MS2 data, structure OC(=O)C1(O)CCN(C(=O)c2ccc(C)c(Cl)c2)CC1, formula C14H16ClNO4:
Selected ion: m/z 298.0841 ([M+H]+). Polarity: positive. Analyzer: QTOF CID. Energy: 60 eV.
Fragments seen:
-----
  89.0393: 28 = C7H5+
  99.0001: 17
  125.0157: 100 = C7H6Cl+
  153.0122: 18
-----
CCS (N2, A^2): 167.8
